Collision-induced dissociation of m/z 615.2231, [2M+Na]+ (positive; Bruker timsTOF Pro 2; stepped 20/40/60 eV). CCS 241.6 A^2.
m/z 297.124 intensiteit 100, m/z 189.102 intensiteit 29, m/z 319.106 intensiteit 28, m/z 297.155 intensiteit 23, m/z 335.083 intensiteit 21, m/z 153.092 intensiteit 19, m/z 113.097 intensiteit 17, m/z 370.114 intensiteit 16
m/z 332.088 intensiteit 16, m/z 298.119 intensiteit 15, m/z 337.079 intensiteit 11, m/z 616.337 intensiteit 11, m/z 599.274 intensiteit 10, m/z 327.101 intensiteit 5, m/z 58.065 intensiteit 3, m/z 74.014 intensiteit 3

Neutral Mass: 296.1161
Formula: C17H16N2O3
Rdbe: 11
Smiles: COc1ccc(-c2nnc(COc3cccc(C)c3)o2)cc1
